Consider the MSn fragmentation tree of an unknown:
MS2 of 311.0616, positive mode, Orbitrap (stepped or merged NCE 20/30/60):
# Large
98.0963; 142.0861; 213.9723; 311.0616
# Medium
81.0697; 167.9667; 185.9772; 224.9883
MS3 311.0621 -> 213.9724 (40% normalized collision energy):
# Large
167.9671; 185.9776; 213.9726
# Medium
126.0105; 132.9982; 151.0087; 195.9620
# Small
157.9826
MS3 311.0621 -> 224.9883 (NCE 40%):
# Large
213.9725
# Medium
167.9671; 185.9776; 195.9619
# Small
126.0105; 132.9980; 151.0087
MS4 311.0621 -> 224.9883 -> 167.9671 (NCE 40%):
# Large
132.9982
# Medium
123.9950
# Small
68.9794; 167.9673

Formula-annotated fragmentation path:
C14H16ClN2O2S+ -(C5H10O)-> C9H6ClN2OS+ -(C2H3NO)-> C7H3ClNS+
1. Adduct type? [M+H]+
2. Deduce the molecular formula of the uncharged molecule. C14H15ClN2O2S
3. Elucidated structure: O=C(c1nc2cc(Cl)ccc2s1)N1CCC(CO)CC1
